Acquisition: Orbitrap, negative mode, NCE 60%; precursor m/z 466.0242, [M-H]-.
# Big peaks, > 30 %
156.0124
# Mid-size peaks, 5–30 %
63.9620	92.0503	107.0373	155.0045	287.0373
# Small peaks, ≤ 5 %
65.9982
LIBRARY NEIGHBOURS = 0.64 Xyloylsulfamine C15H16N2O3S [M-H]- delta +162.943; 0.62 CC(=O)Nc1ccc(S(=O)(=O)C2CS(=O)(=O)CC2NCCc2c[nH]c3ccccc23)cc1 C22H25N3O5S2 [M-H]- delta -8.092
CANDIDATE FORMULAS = C20H13ClF3N3O3S (-0.7 ppm), C22H15FN3O2PS2 (-2.7 ppm), C12H20Cl2F5N3O2S2 (+4.4 ppm); 204 CHNOPSFCl formulas within 5 ppm
FORMULA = C20H13ClF3N3O3S
PRECURSOR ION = C20H12ClF3N3O3S-
FRAGMENTS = 156.0124 C6H6NO2S-; 92.0503 C6H6N-; 63.9620 O2S-
SMILES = N#Cc1cc(NS(=O)(=O)c2ccc(N)cc2)ccc1Oc1ccc(Cl)c(C(F)(F)F)c1
NAME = Lp-PLA2-IN-3
